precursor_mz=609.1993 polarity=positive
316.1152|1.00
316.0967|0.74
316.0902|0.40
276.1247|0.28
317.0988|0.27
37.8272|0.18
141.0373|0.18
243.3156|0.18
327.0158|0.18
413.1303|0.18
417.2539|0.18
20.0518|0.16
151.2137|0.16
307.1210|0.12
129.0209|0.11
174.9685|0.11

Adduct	[2M+Na]+
Formula	C18H15NO3
Smiles	Cc1ccc(NC(=O)c2cc(=O)c3ccc(C)cc3o2)cc1
Name	7-methyl-N-(4-methylphenyl)-4-oxo-4H-chromene-2-carboxamide
Instrument	Bruker timsTOF Pro 2
Collision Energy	40 eV
Ccs	221.4
